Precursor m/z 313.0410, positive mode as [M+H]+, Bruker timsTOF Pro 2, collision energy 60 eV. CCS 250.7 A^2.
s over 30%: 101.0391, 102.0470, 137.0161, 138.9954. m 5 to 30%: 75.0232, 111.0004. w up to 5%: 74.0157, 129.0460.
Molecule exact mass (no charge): 312.0335. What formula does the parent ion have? C13H14ClN2O3S+. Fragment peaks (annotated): 138.9954 C5H3N2OS+; 111.0004 C6H4Cl+; 75.0232 C6H3+. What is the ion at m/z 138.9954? C5H3N2OS+. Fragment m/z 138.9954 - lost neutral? C8H11ClO2. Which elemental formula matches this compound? C13H13ClN2O3S. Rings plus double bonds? 8. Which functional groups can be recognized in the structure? sulfonamide; benzene ring; aryl chloride. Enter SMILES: O=S1(=O)CCCN1Cc1ncc(-c2ccc(Cl)cc2)o1.
